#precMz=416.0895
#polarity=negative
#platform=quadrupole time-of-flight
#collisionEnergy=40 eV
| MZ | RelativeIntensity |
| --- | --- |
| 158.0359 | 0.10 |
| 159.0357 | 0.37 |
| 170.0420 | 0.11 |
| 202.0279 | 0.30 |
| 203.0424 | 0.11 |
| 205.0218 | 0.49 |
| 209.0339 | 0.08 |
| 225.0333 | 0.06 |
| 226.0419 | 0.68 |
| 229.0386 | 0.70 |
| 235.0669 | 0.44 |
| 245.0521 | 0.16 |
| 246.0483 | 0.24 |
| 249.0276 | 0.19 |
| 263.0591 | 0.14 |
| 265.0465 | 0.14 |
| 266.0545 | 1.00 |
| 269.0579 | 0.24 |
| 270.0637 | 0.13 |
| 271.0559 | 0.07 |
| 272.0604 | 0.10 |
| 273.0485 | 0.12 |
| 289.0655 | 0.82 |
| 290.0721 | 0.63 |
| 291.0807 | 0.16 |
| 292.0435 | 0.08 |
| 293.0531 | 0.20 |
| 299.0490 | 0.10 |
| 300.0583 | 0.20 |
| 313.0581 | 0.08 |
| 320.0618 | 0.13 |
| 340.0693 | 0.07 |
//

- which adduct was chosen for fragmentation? [M-H]-
- Determine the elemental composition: C18H11F4N7O
- Interpreted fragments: 289.0655 C12H7F2N6O-; 229.0386 C10H5F4N2-; 159.0357 C9H4FN2-
- Enter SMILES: n1n[nH]c(-c2cccc(NC(=O)c3cnn(-c4ccc(F)cc4)c3C(F)(F)F)c2)n1
- Which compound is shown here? 1-(4-fluorophenyl)-N-[3-(1H-1,2,3,4-tetrazol-5-yl)phenyl]-5-(trifluoromethyl)-1H-pyrazole-4-carboxamide
